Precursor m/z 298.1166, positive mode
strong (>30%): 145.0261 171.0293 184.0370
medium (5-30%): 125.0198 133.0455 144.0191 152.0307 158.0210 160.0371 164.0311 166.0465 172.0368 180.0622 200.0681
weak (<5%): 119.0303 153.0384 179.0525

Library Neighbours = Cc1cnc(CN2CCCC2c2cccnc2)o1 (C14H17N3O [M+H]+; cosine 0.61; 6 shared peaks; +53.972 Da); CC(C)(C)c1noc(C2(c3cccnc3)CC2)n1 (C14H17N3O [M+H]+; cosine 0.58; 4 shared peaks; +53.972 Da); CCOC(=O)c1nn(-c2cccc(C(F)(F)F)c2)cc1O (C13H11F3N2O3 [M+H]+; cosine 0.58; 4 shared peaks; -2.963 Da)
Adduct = [M+H]+
Candidate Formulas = C16H18ClF2N (-0.9 ppm), C14H14F3N3O (+1.4 ppm), C8H17ClFN7O2 (-7.8 ppm); 32 CHNOPSFCl formulas within 10 ppm
Formula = C14H14F3N3O
Precursor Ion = C14H15F3N3O+
Fragments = 184.0370 C9H5F3N+, 171.0293 C8H4F3N+, 145.0261 C7H4F3+
Rdbe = 8
Groups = aniline nitrogen, benzene ring, aryl fluoride
Name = 1-[(5-ethyl-1,3,4-oxadiazol-2-yl)methyl]-5,6,8-trifluoro-1,2,3,4-tetrahydroquinoline
Smiles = CCc1nnc(CN2CCCc3c(F)c(F)cc(F)c32)o1
Instrument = Bruker timsTOF Pro 2
Collision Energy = 60 eV
Ccs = 163.9
